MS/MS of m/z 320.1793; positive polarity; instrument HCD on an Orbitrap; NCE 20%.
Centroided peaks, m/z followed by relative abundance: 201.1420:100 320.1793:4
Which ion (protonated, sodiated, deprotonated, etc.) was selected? [M+H]+. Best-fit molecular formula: C17H25N3OS. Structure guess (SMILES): O=C(Nc1ccccc1)N1CCCN(C2CCSCC2)CC1.
